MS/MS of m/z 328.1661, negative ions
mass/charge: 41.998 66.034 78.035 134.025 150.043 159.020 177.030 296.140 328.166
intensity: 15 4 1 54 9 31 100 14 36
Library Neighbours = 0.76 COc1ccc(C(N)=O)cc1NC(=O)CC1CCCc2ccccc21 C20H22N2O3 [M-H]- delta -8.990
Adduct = [M-H]-
Formula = C18H23N3O3
Fragments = 177.030 C8H5N2O3-; 159.020 C8H3N2O2-; 134.025 C7H4NO2-
Diagnostic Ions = 41.998 = cyanate
Smiles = COc1ccc(C(N)=O)cc1NC(=O)C(CC(C)C)n1cccc1
Instrument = Orbitrap ID-X, MSn scans merged into one pseudo-MS2
Collision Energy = NCE 20/40/45/60 merged
